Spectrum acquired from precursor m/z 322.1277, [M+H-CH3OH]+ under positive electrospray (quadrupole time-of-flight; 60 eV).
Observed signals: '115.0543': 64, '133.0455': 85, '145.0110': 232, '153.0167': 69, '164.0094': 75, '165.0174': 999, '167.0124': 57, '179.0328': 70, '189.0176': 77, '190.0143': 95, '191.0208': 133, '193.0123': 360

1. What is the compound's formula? C18H24FNO3S
2. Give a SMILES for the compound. COCc1c(C(=O)N(CCO)CC(C)(C)C)sc2cccc(F)c12
